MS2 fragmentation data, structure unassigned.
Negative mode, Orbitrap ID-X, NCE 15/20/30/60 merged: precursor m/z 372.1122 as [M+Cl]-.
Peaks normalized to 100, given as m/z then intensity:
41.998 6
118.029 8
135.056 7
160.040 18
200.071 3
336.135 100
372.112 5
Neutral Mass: 337.1426
Precursor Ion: C19H19ClN3O3-
Fragments: 336.135 C19H18N3O3-, 160.040 C9H6NO2-, 118.029 C7H4NO-
Neutral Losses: ClH (hydrogen chloride) to 336.135
Diagnostic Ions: 41.998 = cyanate
Formula: C19H19N3O3
Rdbe: 12
Groups: amide; aniline nitrogen; benzene ring; pyridine
Smiles: Cc1ccc(C(=O)NCCCNc2cc(=O)oc3ccccc23)cn1
